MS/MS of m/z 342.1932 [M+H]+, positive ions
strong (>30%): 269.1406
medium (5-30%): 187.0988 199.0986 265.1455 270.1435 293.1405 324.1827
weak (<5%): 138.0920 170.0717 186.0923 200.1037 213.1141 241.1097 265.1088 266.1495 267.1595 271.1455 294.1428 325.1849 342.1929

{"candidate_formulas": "C18H23N5O2 (+2.2 ppm), C14H31NO6S (-3.8 ppm), C12H25F2N5O4 (-4.5 ppm), C16H33Cl2NO2 (-8.5 ppm), C16H22F3N5 (+9.4 ppm); 32 CHNOPSFCl formulas within 10 ppm", "formula": "C18H23N5O2", "smiles": "CNC(=O)CC1(O)CCCN(c2cc(C)nc(-c3ccccn3)n2)C1", "instrument": "Bruker timsTOF Pro 2", "collision_energy": "40 eV", "ccs": "182.3"}
